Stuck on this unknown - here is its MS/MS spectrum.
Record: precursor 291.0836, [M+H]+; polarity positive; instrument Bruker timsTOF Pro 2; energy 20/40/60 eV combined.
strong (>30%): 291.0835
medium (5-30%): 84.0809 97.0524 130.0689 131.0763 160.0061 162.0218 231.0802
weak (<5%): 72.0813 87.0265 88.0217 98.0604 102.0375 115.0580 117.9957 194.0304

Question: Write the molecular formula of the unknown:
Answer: C11H18N2O3S2
Question: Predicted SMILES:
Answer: Cc1noc(C)c1S(=O)(=O)N1CCSC(C)(C)C1
